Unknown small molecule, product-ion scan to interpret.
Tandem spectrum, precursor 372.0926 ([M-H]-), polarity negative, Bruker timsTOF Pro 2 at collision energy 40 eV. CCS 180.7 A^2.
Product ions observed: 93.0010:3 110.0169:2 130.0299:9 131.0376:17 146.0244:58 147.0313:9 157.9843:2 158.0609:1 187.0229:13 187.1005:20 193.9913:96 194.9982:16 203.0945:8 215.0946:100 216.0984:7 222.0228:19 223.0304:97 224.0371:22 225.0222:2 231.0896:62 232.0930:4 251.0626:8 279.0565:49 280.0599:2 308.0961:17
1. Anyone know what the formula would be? C16H20FNO6S
2. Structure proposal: CCS(=O)(=O)c1ccc(F)c(C(=O)N(CC(=O)O)C2CCOCC2)c1
3. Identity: 2-{1-[5-(ethanesulfonyl)-2-fluorophenyl]-N-(oxan-4-yl)formamido}acetic acid
